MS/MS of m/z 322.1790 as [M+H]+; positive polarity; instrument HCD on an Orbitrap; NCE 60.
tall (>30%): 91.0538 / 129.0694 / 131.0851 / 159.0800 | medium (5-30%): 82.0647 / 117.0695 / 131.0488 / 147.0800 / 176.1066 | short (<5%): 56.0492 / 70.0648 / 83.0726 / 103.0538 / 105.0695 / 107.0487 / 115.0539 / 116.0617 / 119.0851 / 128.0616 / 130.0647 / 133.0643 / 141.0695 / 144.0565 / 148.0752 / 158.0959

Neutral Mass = 321.1729
Precursor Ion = C21H24NO2+
Formula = C21H23NO2
Rdbe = 11
Smiles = O=C(CCCc1ccccc1)NCCCc1cc2ccccc2o1
Name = N-(3-(benzofuran-2-yl)propyl)-4-phenylbutanamide
